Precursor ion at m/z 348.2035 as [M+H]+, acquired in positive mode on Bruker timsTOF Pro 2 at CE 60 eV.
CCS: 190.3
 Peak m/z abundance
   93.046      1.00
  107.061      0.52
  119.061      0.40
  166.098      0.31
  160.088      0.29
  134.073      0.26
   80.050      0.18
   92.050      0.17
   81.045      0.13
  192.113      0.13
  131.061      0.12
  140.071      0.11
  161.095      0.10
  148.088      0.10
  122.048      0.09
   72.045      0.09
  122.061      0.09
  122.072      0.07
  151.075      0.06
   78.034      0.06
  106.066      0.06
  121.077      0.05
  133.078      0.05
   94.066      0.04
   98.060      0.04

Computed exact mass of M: 347.1957. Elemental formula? C17H25N5O3. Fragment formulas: 119.061 C7H7N2+; 107.061 C6H7N2+; 93.046 C5H5N2+. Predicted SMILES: COCc1nc(C)cc(N2CC(N3CC(C(=O)N(C)C)CC3=O)C2)n1.
